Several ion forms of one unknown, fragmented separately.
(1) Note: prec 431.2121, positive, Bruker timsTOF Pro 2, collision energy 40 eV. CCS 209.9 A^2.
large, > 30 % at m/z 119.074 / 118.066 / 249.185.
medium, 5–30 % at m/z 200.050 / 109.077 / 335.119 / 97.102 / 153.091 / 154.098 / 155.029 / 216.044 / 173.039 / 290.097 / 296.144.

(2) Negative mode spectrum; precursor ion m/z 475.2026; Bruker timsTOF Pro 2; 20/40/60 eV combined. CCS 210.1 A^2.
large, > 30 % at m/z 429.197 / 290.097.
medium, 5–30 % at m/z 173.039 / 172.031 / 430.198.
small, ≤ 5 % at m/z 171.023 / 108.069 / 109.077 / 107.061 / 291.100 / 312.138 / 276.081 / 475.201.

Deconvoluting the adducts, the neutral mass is 430.2048 from 431.2121 as [M+H]+; 430.2044 from 475.2026 as [M+HCOO]-.
Formula	C22H30N4O3S
Fragments	from the [M+H]+ precursor, 335.119 C15H19N4O3S+; 119.074 C8H9N+; 118.066 C8H8N+; 109.077 C6H9N2+; 97.102 C7H13+
Smiles	Cc1nn(CC(=O)NC2CCCCC2C)c(C)c1S(=O)(=O)N1CCc2ccccc21
Name	2-[4-(2,3-dihydro-1H-indole-1-sulfonyl)-3,5-dimethyl-1H-pyrazol-1-yl]-N-(2-methylcyclohexyl)acetamide
